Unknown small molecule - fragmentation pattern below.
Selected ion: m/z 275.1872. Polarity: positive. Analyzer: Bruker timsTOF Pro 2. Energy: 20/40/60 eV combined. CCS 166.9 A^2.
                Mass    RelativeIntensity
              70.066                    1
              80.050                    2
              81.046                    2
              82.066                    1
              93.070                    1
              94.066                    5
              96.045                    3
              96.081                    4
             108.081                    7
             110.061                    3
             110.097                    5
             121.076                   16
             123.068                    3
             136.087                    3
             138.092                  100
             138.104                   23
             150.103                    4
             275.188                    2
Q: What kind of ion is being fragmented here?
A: [M+H]+
Q: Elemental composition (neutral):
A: C15H22N4O
Q: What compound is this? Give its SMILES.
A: c1(C(C)C)nc(C)c(CN2CCCC2c2ccn[nH]2)o1
Q: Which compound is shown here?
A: 4-methyl-2-(propan-2-yl)-5-{[2-(1H-pyrazol-5-yl)pyrrolidin-1-yl]methyl}-1,3-oxazole
